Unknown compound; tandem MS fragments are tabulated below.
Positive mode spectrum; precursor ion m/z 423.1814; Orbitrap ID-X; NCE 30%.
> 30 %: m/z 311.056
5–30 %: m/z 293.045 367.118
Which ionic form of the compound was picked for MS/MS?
[M+H]+
Formula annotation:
C25H26O6
Any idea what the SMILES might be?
CC(C)=CCc1c(O)c(CC=C(C)C)c2occ(-c3ccc(O)cc3O)c(=O)c2c1O
Library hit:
8-prenylluteone
Taxonomic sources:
Erythrina sigmoidea, Erythrina senegalensis, Erythrina vogelii and 1 more
